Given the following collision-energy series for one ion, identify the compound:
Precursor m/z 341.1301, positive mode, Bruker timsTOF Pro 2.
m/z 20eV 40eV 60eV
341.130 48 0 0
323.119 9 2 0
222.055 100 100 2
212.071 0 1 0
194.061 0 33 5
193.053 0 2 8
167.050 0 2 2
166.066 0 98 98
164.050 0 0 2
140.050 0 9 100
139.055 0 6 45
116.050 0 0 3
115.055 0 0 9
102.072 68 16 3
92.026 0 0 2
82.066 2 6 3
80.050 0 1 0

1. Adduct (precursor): [M+H]+
2. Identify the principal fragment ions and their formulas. 222.055 C14H8NO2+, 194.061 C10H9FNO2+, 166.066 C9H9FNO+, 102.072 C5H9FN+
3. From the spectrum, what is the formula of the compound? C19H17FN2O3
4. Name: 4-{3-[(2S,4S)-4-fluoro-2-(hydroxymethyl)pyrrolidine-1-carbonyl]phenoxy}benzonitrile
5. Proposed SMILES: N#Cc1ccc(Oc2cccc(C(=O)N3CC(F)CC3CO)c2)cc1
